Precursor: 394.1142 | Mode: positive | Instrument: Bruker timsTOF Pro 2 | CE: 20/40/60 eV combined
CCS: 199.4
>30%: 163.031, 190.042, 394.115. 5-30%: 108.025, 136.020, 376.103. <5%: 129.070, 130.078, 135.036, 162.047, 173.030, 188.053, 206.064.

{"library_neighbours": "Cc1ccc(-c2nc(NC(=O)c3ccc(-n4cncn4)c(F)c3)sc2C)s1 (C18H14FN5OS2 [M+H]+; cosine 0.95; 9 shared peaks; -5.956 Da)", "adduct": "[M+H]+", "neutral_mass": "393.1060", "candidate_formulas": "C20H16FN5OS (+2.5 ppm), C17H17ClF5N3 (+9.7 ppm), C10H18F3N5O8 (-9.7 ppm), C12H17F2N7O4S (+9.8 ppm); 149 CHNOPSFCl formulas within 10 ppm", "formula": "C20H16FN5OS", "fragments": "190.042 C9H5FN3O+; 136.020 C7H3FNO+; 108.025 C6H3FN+", "smiles": "Cc1ccc(-c2nc(NC(=O)c3ccc(-n4cncn4)c(F)c3)sc2C)cc1"}
